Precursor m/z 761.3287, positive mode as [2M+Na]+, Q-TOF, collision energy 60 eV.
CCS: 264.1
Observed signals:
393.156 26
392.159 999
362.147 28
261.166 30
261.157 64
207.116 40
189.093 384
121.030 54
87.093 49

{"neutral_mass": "369.1689", "precursor_ion": "C40H46N6NaO8+", "fragments": "392.159 C20H23N3NaO4+, 189.093 C12H13O2+, 87.093 C4H11N2+", "formula": "C20H23N3O4", "rdbe": "11", "groups": "methoxy, urea, benzene ring, pyridine", "smiles": "O(C)c1ccc(CNC(=O)NC(c2ccc3c(c2)OCCO3)C2CC2)cn1"}
